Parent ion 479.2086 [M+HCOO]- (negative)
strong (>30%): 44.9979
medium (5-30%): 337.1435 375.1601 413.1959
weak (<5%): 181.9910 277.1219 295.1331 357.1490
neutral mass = 434.2105
formula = C24H31FO6
class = Hydroxysteroids
groups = ketone; alcohol; steroid-type tetracycle
smiles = C12(C)C=CC(=O)C=C1CCC1C3CC4OC(C)(C)OC4(C(=O)CO)C3(C)CC(O)C12F
name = Triamcinolone acetonide
instrument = Orbitrap ID-X
collision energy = NCE 30%
